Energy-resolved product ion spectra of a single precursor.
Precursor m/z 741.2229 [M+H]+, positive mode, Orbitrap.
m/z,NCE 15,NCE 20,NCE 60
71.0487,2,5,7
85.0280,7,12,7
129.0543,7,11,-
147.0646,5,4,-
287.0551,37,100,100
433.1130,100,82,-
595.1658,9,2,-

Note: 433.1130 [C21H21O10+] is the top peak at low CE, replaced by 287.0551 [C15H11O6+] once the energy is high.
Provide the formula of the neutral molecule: C33H40O19
Exam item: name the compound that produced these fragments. Robinin
Which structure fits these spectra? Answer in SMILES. CC1OC(OCC2OC(Oc3c(-c4ccc(O)cc4)oc4cc(OC5OC(C)C(O)C(O)C5O)cc(O)c4c3=O)C(O)C(O)C2O)C(O)C(O)C1O
